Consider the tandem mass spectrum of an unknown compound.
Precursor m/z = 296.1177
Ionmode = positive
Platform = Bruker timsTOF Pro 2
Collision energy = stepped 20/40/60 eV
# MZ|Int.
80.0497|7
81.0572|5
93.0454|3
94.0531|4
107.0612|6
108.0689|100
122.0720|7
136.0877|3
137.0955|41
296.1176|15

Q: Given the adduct [M+H]+, what is the neutral mass? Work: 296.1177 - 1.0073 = 295.1104 Da.
Mass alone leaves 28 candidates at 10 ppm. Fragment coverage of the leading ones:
C10H11F2N9 -0.4 ppm, 100%
C12H17N5O2S +0.4 ppm, 100%
C12H14F5N3 -1.2 ppm, 100%
C20H13N3 -1.8 ppm, 100%
C7H18ClN9S +3.3 ppm, 100%
Fragment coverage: C12H17N5O2S equals C20H13N3. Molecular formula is C12H17N5O2S (+0.4 ppm, RDBE 7).
Product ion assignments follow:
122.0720 C6H8N3+, loss of C6H10N2O2S
108.0689 C6H8N2+, loss of C6H10N3O2S
107.0612 C6H7N2+, loss of C6H11N3O2S
94.0531 C5H6N2+, loss of C7H12N3O2S
80.0497 C5H6N+, loss of C7H12N4O2S
Proposed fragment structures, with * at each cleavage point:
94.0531 *c1cnn(CC)c1
80.0497 *c1cccnc1*
This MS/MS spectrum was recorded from CCn1cc(S(=O)(=O)Nc2cccnc2N(C)C)cn1, which has the formula C12H17N5O2S.
